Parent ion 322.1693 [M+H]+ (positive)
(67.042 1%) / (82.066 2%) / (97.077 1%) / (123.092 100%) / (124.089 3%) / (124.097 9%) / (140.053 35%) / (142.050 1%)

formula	C15H23N5OS
precursor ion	C15H24N5OS+
smiles	CCC(NC(=O)NC(C)c1cn(C)nc1C)c1nc(C)cs1
instrument	Bruker timsTOF Pro 2
collision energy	40 eV
ccs	174.3
